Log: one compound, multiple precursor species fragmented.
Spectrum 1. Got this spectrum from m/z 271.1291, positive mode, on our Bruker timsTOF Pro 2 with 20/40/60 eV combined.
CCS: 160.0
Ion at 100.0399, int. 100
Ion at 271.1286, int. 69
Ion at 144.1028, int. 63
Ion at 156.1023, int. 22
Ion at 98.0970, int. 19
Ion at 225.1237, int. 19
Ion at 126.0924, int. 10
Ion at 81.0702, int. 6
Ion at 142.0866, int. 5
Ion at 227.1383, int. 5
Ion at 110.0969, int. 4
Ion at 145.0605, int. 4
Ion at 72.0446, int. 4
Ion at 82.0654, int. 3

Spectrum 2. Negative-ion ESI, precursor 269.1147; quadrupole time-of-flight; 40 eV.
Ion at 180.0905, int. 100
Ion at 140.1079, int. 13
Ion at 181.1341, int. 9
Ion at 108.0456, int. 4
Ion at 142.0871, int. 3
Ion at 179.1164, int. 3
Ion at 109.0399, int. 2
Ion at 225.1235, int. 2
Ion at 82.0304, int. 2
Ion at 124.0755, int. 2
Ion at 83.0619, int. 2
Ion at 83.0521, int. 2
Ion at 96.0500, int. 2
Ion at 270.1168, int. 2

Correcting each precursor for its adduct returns 270.1218 from 271.1291 as [M+H]+; 270.1220 from 269.1147 as [M-H]-.
Write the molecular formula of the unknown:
C12H18N2O5
Major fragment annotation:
from the [M+H]+ precursor, 225.1237 C11H17N2O3+, 156.1023 C8H14NO2+, 144.1028 C7H14NO2+, 100.0399 C4H6NO2+, 98.0970 C6H12N+
Enter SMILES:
CN1C(=O)OCC1C(=O)N1CCC(C)(C(=O)O)CC1
Compound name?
4-methyl-1-(3-methyl-2-oxo-1,3-oxazolidine-4-carbonyl)piperidine-4-carboxylic acid
